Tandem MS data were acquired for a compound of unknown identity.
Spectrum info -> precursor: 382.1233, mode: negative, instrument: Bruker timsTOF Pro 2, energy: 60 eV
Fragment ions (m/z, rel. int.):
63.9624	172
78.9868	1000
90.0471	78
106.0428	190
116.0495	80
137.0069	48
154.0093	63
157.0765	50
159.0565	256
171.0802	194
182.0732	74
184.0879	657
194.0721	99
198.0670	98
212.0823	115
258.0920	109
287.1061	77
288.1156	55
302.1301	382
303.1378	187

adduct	[M-H]-
formula	C20H21N3O3S
smiles	Cc1ccccc1-c1cc(NC(=O)c2ccc(C)c(S(C)(=O)=O)c2)n(C)n1
